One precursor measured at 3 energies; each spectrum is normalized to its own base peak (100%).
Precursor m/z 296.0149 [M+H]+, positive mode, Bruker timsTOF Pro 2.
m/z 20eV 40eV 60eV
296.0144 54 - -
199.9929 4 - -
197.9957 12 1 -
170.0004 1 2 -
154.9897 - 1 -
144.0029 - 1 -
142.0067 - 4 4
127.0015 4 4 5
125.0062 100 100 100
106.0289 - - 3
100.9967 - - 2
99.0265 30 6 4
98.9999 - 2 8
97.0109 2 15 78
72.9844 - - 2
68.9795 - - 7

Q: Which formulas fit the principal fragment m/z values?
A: 197.9957 C8H5ClNO3+, 125.0062 C6H5OS+, 99.0265 C5H7S+, 97.0109 C5H5S+
Q: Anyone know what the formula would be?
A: C13H10ClNO3S
Q: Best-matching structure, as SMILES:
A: Cc1cscc1C(=O)Nc1ccc(C(=O)O)c(Cl)c1
